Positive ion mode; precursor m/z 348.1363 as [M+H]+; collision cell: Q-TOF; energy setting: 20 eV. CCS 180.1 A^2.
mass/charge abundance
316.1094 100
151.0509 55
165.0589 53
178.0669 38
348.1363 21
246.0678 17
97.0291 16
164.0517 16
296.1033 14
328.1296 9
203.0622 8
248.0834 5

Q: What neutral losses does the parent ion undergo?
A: FH (hydrogen fluoride) to 328.1296; CH4O (methanol) to 316.1094
Q: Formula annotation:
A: C17H18FN3O4
Q: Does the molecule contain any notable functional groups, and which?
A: methoxy, benzene ring, indole, aryl fluoride
Q: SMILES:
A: COC1(c2nnc(COc3ccc4[nH]c(C)cc4c3F)o2)CCOC1
